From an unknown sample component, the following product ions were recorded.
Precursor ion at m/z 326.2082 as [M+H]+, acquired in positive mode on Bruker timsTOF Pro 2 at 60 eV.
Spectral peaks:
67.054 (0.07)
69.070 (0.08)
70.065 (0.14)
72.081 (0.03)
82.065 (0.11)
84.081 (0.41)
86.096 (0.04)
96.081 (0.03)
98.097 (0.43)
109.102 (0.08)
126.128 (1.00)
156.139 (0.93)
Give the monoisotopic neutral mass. 325.2002
Identify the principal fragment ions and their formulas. 156.139 C9H18NO+, 126.128 C8H16N+, 109.102 C8H13+, 98.097 C6H12N+, 84.081 C5H10N+, 82.065 C5H8N+, 70.065 C4H8N+, 69.070 C5H9+
Name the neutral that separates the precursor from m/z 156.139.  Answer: C7H10N2O3
Elemental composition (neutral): C16H27N3O4
Functional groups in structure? methoxy, tertiary amine, morpholine
Molecular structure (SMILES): COC1(c2nnc(CN3CC(C)(C)OC(C)(C)C3)o2)CCOC1
